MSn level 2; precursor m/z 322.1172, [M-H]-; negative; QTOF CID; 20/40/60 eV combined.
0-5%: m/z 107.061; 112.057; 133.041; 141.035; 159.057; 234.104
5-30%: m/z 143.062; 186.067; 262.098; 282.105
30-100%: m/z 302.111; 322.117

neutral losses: FH (hydrogen fluoride) to 302.111
formula: C16H16F3N3O
smiles: O=C(c1cc(-c2ccccc2)[nH]n1)N1CCCC(C(F)(F)F)C1
